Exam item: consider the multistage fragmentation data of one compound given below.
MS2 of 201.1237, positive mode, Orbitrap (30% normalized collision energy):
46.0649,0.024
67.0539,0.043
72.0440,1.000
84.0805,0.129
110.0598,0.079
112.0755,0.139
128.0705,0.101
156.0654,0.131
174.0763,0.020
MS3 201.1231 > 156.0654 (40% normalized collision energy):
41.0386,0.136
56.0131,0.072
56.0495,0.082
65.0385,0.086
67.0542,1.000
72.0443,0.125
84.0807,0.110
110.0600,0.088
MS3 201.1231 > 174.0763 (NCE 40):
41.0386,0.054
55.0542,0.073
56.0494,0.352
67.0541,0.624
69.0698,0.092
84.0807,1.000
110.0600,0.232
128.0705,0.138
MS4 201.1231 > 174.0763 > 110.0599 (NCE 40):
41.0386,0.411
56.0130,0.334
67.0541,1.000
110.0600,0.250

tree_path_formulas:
C9H17N2O3+ -(C2H7N)-> C7H10NO3+
Adduct: [M+H]+
Formula: C9H16N2O3
Smiles: C(=O)(N(C)C)N1CCC(C(=O)O)CC1
